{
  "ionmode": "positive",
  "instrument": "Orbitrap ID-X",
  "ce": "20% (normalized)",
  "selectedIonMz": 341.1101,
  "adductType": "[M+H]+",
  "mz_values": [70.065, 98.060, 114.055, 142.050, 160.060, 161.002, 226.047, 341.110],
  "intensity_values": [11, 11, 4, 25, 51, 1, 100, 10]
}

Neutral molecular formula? C16H15F3N2O3. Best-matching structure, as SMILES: Cn1c(C(=O)N2CCC(C(=O)O)C2)cc2cc(C(F)(F)F)ccc21.
